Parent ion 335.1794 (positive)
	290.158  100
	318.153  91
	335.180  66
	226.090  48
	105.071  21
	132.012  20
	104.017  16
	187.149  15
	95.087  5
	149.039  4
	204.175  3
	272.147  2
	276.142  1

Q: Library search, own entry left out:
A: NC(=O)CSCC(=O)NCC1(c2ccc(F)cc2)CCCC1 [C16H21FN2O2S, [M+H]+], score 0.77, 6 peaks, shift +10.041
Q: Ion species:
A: [M+H]+
Q: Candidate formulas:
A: C18H26N2O2S (+1.9 ppm), C17H31ClO2S (-3.6 ppm), C10H23ClN10O (-7.1 ppm), C15H22N6O3 (-9.6 ppm), C8H21F3N8O3 (+9.7 ppm); 40 CHNOPSFCl formulas within 10 ppm
Q: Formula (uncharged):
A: C18H26N2O2S
Q: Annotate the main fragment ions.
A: 318.153 C18H24NO2S+; 290.158 C17H24NOS+; 226.090 C11H16NO2S+; 187.149 C14H19+; 132.012 C4H6NO2S+; 105.071 C8H9+; 104.017 C3H6NOS+; 95.087 C7H11+
Q: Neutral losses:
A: H3N (ammonia) to 318.153; CH3NO (formamide (or NH3 + CO)) to 290.158
Q: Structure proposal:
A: Cc1cccc(C2(CNC(=O)CSCC(N)=O)CCCCC2)c1
Q: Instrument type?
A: Bruker timsTOF Pro 2
Q: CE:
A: 20 eV
Q: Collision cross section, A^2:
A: 185.8
